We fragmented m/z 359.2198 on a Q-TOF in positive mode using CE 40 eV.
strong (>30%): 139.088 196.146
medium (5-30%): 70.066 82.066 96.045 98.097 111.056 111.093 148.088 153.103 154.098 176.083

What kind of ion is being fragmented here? [M+H]+. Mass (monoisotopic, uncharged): 358.2117. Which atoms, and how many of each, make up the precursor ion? C18H27N6O2+. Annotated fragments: 196.146 C10H18N3O+; 139.088 C7H11N2O+; 111.056 C5H7N2O+. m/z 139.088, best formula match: C7H11N2O+. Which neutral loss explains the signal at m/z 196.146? C8H9N3O. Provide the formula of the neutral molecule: C18H26N6O2. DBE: 9. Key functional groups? tertiary amine, urea, piperidine, pyrazole. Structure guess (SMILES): Cc1c(-c2cc(CN3CCC4C(C3)NC(=O)N4C(C)C)on2)cnn1C.
